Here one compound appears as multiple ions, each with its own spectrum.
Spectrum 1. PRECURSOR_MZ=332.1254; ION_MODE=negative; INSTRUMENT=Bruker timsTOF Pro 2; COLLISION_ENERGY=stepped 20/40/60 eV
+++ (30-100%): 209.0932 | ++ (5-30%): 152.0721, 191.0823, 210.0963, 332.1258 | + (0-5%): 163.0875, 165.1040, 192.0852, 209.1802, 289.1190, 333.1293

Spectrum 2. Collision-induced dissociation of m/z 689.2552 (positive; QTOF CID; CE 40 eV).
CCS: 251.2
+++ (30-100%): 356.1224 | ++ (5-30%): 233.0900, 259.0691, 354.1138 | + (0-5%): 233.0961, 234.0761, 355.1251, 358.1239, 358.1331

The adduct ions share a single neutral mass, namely 333.1327 from 332.1254 as [M-H]-; 333.1330 from 689.2552 as [2M+Na]+.
Deduce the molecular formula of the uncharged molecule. C16H19N3O5. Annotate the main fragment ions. from the [M-H]- precursor, 209.0932 C10H13N2O3-; 191.0823 C10H11N2O2-; 152.0721 C8H10NO2-. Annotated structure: O=C(CN1C(=O)C2CCCCC2C1=O)NC(=O)NCc1ccco1.
